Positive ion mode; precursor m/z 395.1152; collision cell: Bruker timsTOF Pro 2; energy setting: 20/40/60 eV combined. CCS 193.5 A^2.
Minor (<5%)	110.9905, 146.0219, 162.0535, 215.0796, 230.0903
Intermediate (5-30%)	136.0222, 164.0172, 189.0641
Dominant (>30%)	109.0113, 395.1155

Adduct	[M+H]+
Formula	C18H17F3N4OS
Fragments	215.0796 C10H10F3N2+; 189.0641 C8H8F3N2+; 164.0172 C8H6NOS+
Rdbe	11
Smiles	FC(F)(F)c1ccnc(N2CCN(Cc3coc(-c4cccs4)n3)CC2)c1
